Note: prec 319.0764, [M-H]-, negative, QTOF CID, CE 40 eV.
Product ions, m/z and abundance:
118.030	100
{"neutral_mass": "320.0831", "fragments": "118.030 C7H4NO-", "formula": "C15H16N2O4S", "smiles": "CC(Oc1ccccc1C#N)C(=O)NC1(C(=O)O)CCSC1"}
